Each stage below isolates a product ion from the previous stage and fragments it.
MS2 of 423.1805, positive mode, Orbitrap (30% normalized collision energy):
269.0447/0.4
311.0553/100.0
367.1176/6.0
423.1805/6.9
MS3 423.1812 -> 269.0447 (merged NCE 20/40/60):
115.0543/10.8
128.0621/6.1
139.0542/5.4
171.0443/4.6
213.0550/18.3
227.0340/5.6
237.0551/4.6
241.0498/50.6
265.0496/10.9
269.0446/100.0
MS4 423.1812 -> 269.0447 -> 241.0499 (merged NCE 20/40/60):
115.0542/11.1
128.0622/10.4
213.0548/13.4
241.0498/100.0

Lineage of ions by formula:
C25H27O6+ -(C10H18O)-> C15H9O5+ -(CO)-> C14H9O4+
{"adduct": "[M+H]+", "formula": "C25H26O6", "class": "Flavones", "smiles": "CC(C)=CCc1c(-c2ccc(O)cc2O)oc2c(CC=C(C)C)c(O)cc(O)c2c1=O", "name": "Mulberrin"}
